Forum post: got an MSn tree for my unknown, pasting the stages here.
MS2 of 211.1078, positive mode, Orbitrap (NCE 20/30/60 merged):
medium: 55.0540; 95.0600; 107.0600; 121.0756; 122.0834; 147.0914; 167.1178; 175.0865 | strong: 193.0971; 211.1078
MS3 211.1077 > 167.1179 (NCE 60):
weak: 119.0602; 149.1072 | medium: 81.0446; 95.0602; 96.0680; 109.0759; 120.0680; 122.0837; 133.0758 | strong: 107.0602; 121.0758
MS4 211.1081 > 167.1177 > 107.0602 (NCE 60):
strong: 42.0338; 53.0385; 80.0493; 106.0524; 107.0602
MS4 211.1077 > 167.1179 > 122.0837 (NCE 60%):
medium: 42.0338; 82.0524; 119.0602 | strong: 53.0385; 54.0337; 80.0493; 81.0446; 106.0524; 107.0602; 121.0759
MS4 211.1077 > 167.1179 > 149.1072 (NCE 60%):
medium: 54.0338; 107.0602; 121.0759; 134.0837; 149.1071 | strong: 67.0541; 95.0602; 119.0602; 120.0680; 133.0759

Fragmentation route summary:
C10H15N2O3+ -(CO2)-> C9H15N2O+ -(C3H8O)-> C6H7N2+
C10H15N2O3+ -(CO2)-> C9H15N2O+ -(C2H5O)-> C7H10N2+
C10H15N2O3+ -(CO2)-> C9H15N2O+ -(H2O)-> C9H13N2+
1. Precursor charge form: [M+H]+
2. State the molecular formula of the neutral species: C10H14N2O3
3. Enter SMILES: Cn1ccnc1C1OCCCC1C(=O)O
